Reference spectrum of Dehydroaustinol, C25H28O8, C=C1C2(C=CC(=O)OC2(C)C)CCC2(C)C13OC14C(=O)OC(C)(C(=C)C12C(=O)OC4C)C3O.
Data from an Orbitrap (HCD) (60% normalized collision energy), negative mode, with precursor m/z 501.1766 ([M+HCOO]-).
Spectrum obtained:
strong (>30%): 44.9978
medium (5-30%): 73.0292 85.0292 117.0191 135.0815 151.0762 161.0968 189.1280 235.1118 249.1281 265.1590 267.1739
